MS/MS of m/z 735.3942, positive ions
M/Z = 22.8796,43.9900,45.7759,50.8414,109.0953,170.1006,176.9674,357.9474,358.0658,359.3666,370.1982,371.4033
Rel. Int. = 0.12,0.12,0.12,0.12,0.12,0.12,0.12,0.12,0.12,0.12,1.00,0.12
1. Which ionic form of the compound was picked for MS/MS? [2M+H]+
2. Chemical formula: C18H29N3O3S
3. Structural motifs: amide; secondary amine; sulfonamide; benzene ring; piperidine
4. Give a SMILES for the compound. C(C)(=O)N1CCC(NCc2ccccc2S(=O)(=O)NC(C)(C)C)CC1
5. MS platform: Bruker timsTOF Pro 2
6. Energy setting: 40 eV
7. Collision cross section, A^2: 248.3
